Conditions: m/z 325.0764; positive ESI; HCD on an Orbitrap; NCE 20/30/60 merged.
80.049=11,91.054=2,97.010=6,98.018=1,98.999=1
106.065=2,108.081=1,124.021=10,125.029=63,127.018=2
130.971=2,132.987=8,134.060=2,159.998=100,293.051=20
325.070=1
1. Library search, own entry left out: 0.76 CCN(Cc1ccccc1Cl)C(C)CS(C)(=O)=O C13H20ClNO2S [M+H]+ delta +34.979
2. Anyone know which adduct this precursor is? [M+H]+
3. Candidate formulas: C14H19Cl2FO3 (-1.2 ppm), C21H9FN2O (-2.4 ppm), C15H17ClN2O2S (-2.5 ppm), C12H20O6S2 (-3.1 ppm), C11H20Cl2F2O4 (-4.8 ppm); 48 CHNOPSFCl formulas within 5 ppm
4. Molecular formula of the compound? C15H17ClN2O2S
5. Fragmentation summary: 293.051 C14H14ClN2OS+; 159.998 C6H7ClNS+; 132.987 C5H6ClS+; 125.029 C6H7NS+; 124.021 C6H6NS+; 97.010 C5H5S+
6. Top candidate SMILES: COC(CNC(=O)Nc1ccccc1C)c1ccc(Cl)s1
